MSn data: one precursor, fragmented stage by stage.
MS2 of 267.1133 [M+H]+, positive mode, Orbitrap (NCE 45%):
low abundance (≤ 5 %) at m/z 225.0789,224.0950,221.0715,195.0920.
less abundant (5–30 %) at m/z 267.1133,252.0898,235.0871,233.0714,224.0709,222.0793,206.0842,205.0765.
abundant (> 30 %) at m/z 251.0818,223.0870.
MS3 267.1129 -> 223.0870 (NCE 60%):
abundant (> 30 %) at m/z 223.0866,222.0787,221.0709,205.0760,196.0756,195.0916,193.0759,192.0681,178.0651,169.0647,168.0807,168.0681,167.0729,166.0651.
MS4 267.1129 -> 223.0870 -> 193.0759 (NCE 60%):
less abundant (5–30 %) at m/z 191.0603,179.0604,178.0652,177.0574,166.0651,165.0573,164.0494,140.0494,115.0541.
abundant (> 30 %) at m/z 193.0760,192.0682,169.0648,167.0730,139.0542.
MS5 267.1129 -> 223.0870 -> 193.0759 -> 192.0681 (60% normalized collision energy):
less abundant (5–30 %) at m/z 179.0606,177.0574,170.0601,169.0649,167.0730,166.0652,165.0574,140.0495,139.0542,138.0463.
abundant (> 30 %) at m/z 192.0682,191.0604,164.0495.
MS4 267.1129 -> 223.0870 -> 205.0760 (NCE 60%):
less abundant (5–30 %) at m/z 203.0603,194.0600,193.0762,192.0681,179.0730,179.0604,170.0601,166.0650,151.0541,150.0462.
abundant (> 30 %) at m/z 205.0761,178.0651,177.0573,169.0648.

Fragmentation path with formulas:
C16H15N2O2+ -(C2H4O)-> C14H11N2O+ -(CH2O)-> C13H9N2+ -(H)-> C13H8N2+
C16H15N2O2+ -(C2H4O)-> C14H11N2O+ -(H2O)-> C14H9N2+
Which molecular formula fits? C16H14N2O2
Structural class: Benzenoids / Benzene and substituted derivatives
Tentative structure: COc1ccc(C=C(C#N)c2cccnc2)cc1OC
